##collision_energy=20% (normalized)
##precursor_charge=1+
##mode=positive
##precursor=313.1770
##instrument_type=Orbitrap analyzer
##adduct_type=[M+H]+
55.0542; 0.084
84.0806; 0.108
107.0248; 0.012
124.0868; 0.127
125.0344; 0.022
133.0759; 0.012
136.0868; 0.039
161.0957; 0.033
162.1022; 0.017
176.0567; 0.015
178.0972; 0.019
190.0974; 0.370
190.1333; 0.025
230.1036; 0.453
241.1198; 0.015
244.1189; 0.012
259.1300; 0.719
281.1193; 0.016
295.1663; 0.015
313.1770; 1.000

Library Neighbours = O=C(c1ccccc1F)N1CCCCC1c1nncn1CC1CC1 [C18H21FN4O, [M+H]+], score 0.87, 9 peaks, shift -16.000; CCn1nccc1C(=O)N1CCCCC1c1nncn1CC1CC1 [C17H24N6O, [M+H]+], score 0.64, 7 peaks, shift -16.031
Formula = C16H20N6O
Precursor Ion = C16H21N6O+
Smiles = O=C(c1cnccn1)N1CCCCC1c1nncn1CC1CC1
Name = 2-{2-[4-(CYCLOPROPYLMETHYL)-4H-1,2,4-TRIAZOL-3-YL]PIPERIDINE-1-CARBONYL}PYRAZINE
